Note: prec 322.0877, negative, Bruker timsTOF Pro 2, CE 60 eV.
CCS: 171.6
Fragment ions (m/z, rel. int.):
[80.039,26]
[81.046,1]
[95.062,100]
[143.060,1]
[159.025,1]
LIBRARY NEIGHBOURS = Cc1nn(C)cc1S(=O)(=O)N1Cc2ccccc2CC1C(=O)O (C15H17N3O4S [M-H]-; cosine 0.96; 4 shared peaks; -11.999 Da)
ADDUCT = [M-H]-
NEUTRAL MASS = 323.0940
FORMULA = C14H17N3O4S
SMILES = c1(CC)ccc(C(=O)O)cc1NS(=O)(=O)c1cnc(C)n1C
